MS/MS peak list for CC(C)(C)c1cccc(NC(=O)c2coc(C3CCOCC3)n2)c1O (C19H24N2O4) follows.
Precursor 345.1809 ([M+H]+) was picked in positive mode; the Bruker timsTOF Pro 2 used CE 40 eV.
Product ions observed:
mz,intensity,formula
94.0659,11,C6H8N+
96.0816,7,C6H10N+
106.0658,8,C7H8N+
122.0609,9,C7H8NO+
124.0764,9,C7H10NO+
134.0609,9,C8H8NO+
150.0557,23,C8H8NO2+
152.0716,22,C8H10NO2+
162.0557,9,C9H8NO2+
180.0663,100,C9H10NO3+
198.0774,7,
271.1084,17,C15H15N2O3+
289.1195,7,C15H17N2O4+
297.1608,4,C18H21N2O2+
309.1608,6,C19H21N2O2+
327.1713,40,C19H23N2O3+
